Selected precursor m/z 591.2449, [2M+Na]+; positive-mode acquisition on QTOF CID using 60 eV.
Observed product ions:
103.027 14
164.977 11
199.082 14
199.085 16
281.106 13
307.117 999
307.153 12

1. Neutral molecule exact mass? 284.1273
2. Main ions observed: 307.117 C15H16N4NaO2+
3. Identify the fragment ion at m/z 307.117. C15H16N4NaO2+
4. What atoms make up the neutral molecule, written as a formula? C15H16N4O2
5. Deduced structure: O=C(Cn1cccn1)Nc1cccc(N2CCCC2=O)c1
6. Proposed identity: N-[3-(2-oxopyrrolidin-1-yl)phenyl]-2-(1H-pyrazol-1-yl)acetamide
